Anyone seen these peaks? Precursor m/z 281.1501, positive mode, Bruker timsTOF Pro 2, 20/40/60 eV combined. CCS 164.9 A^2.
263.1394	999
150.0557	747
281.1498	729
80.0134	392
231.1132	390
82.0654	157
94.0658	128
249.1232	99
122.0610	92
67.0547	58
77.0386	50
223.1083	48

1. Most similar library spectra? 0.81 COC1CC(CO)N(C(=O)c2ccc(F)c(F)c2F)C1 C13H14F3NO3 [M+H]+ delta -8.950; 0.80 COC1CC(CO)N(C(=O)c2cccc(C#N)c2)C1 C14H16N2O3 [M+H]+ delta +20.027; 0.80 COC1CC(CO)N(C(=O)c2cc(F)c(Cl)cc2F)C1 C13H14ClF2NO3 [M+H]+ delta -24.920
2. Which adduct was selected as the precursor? [M+H]+
3. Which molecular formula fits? C14H20N2O4
4. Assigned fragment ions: 263.1394 C14H19N2O3+, 231.1132 C13H15N2O2+, 150.0557 C8H8NO2+, 82.0654 C5H8N+, 80.0134 C4H2NO+
5. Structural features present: amide; alcohol; methoxy; pyrrolidine
6. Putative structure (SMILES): COC1CC(CO)N(C(=O)c2onc3c2CCCC3)C1
